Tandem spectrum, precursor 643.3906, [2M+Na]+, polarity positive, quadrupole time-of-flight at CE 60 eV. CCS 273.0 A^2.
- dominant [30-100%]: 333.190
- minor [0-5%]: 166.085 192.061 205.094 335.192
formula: C15H26N4O3
fragments: 333.190 C15H26N4NaO3+
smiles: COCC1CC(OC)CN1C(=O)c1cn(CCC(C)C)nn1
